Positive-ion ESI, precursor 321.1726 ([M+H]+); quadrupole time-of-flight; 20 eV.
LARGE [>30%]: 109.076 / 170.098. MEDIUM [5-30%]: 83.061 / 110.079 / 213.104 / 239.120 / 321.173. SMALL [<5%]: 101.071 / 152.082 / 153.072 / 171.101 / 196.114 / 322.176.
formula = C16H21FN4O2
rdbe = 8
groups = urea, benzene ring, pyrazole, aryl fluoride
smiles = CC(COc1ccccc1F)NC(=O)NC(C)c1cnn(C)c1
name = 1-[1-(2-fluorophenoxy)propan-2-yl]-3-[1-(1-methyl-1H-pyrazol-4-yl)ethyl]urea
